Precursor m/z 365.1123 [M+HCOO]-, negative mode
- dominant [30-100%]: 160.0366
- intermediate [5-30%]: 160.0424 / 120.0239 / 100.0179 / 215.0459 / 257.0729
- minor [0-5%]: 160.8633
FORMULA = C17H15F3N2O
SMILES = O=C(Nc1cccc(C(F)(F)F)c1)C1Cc2ccccc2CN1
INSTRUMENT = Bruker timsTOF Pro 2
COLLISION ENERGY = 60 eV
CCS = 182.9
